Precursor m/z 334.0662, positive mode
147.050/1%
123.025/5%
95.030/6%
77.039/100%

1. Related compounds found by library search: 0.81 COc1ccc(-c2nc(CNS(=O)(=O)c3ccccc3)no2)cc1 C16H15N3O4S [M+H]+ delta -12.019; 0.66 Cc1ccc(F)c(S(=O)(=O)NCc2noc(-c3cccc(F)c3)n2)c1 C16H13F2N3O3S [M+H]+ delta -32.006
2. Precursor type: [M+H]+
3. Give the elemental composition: C15H12FN3O3S
4. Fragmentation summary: 95.030 C6H4F+, 77.039 C6H5+
5. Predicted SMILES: O=S(=O)(NCc1noc(-c2cccc(F)c2)n1)c1ccccc1
6. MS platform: Bruker timsTOF Pro 2
7. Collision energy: 60 eV
8. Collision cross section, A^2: 171.4
